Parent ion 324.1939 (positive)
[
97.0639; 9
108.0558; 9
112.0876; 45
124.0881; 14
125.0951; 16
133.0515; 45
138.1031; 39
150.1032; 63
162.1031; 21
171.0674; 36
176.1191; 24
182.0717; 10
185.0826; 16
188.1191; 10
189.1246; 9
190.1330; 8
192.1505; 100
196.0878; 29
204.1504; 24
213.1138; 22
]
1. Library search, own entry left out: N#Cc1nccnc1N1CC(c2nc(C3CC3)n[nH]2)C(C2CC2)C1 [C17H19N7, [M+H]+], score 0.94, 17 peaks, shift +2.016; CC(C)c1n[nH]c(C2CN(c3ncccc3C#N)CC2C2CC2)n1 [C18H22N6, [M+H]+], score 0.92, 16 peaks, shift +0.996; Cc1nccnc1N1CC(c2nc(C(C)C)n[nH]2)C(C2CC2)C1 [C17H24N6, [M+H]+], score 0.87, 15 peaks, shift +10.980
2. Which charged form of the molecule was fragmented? [M+H]+
3. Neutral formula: C17H21N7
4. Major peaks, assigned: 192.1505 C11H18N3+; 150.1032 C8H12N3+; 133.0515 C6H5N4+
5. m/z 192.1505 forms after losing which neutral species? C6H4N4
6. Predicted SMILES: CC(C)c1n[nH]c(C2CN(c3nccnc3C#N)CC2C2CC2)n1
7. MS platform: Bruker timsTOF Pro 2
8. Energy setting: 40 eV
9. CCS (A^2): 177.3
